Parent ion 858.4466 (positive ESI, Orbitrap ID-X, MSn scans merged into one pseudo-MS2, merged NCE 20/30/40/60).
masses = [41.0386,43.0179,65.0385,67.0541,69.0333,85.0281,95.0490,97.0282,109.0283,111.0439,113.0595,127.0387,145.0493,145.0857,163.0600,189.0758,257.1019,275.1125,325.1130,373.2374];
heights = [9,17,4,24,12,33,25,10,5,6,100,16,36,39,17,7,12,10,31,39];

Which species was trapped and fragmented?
[M+NH4]+
Determine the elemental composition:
C42H64O17
Total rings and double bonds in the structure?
11
Chemotaxonomic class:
Organic oxygen compounds > Organooxygen compounds > Carbohydrates and carbohydrate conjugates
Predicted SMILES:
COC1CC(OC2CCC3(C)C(CCC45CCC(C6=CC(=O)OC6)C(C)(CCC43)C5=O)C2)OC(C)C1OC1OC(COC2OC(CO)C(O)C(O)C2O)C(O)C(O)C1O
Where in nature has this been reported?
Nerium oleander
